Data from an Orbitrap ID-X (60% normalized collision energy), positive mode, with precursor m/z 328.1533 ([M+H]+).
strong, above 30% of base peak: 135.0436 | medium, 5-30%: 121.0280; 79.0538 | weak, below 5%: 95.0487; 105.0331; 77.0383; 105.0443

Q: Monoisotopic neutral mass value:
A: 327.1471
Q: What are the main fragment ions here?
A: 135.0436 C8H7O2+; 121.0280 C7H5O2+; 105.0331 C7H5O+; 95.0487 C6H7O+; 79.0538 C6H7+
Q: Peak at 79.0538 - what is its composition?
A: C6H7+
Q: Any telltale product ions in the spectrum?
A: 135.0436 = methylenedioxybenzyl or methoxybenzoyl, 105.0331 = benzoyl
Q: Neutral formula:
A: C19H21NO4
Q: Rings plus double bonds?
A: 10
Q: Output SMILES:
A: CCCCOc1ccc(C(=O)NCc2ccc3c(c2)OCO3)cc1
Q: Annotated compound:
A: N-(1,3-benzodioxol-5-ylmethyl)-4-butoxybenzamide
